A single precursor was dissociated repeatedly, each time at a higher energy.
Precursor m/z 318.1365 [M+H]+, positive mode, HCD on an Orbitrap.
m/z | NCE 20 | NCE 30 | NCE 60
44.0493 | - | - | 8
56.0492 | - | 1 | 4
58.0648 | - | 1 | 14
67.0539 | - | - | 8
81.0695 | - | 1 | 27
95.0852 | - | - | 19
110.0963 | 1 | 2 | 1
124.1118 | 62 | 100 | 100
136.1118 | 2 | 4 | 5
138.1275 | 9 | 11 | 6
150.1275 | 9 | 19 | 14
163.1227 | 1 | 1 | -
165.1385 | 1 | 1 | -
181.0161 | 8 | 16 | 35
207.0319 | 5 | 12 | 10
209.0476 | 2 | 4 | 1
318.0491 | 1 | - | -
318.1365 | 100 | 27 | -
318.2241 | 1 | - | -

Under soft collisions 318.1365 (C17H21ClN3O+) leads; under hard collisions 124.1118 (C8H14N+) leads.
1. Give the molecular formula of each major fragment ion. 207.0319 C10H8ClN2O+; 181.0161 C8H6ClN2O+; 150.1275 C10H16N+; 138.1275 C9H16N+; 124.1118 C8H14N+; 95.0852 C7H11+; 81.0695 C6H9+; 58.0648 C3H8N+
2. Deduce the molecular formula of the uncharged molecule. C17H20ClN3O
3. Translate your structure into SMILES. Clc1ccc2oc(N3CC(N4CC5CCCC5C4)C3)nc2c1
